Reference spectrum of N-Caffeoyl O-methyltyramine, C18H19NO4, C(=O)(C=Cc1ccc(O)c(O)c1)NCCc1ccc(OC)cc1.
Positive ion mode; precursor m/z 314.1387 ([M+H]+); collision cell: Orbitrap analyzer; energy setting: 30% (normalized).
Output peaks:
|| m/z || intensidade || atribuição ||
|| 163.0390 || 999 || C9H7O3+ ||
|| 145.0284 || 38 || C9H5O2+ ||
|| 135.0804 || 439 || C9H11O+ ||
